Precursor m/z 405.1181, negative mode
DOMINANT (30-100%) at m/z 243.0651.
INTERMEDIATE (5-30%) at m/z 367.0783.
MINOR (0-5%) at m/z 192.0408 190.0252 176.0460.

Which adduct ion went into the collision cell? [M-H]-
What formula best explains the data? C20H22O9
How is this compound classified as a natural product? Shikimates and Phenylpropanoids; Stilbenoids
Structure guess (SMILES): OCC1OC(Oc2cc(O)cc(C=Cc3ccc(O)c(O)c3)c2)C(O)C(O)C1O
Annotated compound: Astringin
Genus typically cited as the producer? Picea
Which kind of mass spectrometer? Orbitrap ID-X
Energy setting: 30% (normalized)
